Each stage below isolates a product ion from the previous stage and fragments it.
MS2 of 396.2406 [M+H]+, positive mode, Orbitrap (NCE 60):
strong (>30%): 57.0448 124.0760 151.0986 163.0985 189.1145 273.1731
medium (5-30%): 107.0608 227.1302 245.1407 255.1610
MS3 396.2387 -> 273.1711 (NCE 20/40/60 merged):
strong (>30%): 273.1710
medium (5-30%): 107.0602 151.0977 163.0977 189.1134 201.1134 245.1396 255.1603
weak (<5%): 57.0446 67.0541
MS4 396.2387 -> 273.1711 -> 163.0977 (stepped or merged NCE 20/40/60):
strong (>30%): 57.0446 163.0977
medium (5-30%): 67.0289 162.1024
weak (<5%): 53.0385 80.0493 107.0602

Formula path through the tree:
C22H30N5O2+ -(C7H9NO)-> C15H21N4O+ -(C7H10O)-> C8H11N4+
Formula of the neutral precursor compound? C22H29N5O2. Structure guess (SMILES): COc1cccc(NC(=O)CCC2CCN(c3cc(NC4CC4)ncn3)CC2)c1.
